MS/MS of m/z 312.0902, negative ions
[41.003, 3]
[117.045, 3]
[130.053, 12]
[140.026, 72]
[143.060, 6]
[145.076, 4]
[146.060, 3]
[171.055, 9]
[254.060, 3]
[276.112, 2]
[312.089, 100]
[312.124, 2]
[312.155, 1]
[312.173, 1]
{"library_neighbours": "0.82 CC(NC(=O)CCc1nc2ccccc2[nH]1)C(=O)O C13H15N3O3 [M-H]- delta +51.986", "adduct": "[M-H]-", "neutral_mass": "313.0982", "formula": "C17H16ClN3O", "name": "3-(1H-1,3-BENZODIAZOL-5-YL)-N-(3-CHLORO-4-METHYLPHENYL)PROPANAMIDE", "smiles": "N(C(=O)CCc1ccc2nc[nH]c2c1)c1ccc(C)c(Cl)c1", "instrument": "Orbitrap ID-X", "collision_energy": "merged NCE 20/45/60"}
